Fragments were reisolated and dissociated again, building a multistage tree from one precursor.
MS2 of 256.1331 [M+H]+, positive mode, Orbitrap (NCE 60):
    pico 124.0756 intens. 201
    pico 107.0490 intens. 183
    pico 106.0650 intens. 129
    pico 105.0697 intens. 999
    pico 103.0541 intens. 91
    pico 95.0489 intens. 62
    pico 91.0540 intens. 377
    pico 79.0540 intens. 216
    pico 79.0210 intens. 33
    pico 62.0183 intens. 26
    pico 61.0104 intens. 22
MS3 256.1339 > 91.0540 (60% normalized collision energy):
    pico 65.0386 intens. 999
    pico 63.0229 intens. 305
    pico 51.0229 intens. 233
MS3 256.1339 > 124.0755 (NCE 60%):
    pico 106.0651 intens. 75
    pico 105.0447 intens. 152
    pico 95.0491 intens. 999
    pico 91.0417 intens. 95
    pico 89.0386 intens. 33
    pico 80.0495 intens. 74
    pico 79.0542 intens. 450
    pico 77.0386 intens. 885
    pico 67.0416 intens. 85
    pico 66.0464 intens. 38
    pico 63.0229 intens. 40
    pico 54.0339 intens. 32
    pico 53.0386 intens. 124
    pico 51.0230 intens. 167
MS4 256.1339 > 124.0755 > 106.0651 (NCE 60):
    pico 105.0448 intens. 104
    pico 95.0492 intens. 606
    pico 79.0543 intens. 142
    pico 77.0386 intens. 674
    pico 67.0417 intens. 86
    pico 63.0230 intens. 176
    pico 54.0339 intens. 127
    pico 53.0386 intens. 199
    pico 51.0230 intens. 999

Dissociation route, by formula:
C16H18NO2+ -(C9H11NO2)-> C7H7+
C16H18NO2+ -(C9H8O)-> C7H10NO+ -(H2O)-> C7H8N+
FORMULA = C16H17NO2
NAME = N-(2-hydroxy-5-methylphenyl)-3-phenylpropanamide
SMILES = Cc1ccc(O)c(NC(=O)CCc2ccccc2)c1
